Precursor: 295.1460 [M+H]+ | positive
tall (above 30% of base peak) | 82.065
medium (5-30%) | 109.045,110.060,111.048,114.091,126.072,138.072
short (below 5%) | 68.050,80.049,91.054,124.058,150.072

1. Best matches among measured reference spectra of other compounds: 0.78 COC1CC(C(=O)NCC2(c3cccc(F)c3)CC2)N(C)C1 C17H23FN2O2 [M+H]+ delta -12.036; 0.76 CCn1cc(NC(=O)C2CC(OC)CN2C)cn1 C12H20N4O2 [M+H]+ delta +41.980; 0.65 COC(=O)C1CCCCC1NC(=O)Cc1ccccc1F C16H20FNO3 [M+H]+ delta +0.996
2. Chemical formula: C15H19FN2O3
3. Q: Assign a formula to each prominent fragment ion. 138.072 C8H9FN+, 126.072 C7H9FN+, 124.058 C7H7FN+, 114.091 C6H12NO+, 111.048 C6H6FN+, 110.060 C6H8NO+, 109.045 C7H6F+, 82.065 C5H8N+
4. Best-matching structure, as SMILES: COC(=O)C1(NCC(=O)Nc2ccc(C)c(F)c2)CCC1
5. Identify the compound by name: methyl 1-({[(3-fluoro-4-methylphenyl)carbamoyl]methyl}amino)cyclobutane-1-carboxylate
6. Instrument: Bruker timsTOF Pro 2
7. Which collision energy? 60 eV
8. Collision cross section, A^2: 169.4
